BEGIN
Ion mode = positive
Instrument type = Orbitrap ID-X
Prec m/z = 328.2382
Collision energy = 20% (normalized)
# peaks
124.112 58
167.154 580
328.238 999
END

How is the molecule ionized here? [M+H]+
What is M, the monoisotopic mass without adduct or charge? 327.2311
Candidate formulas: C20H29N3O (-0.4 ppm), C12H31ClFN7 (-1.3 ppm), C17H30FN3O2 (-3.9 ppm); 6 CHNOPSFCl formulas within 5 ppm
Proposed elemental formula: C20H29N3O
Rings/DBs: 8
SMILES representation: CN1CCCC2(CCN(CC(=O)Nc3ccc4c(c3)CCC4)C2)C1
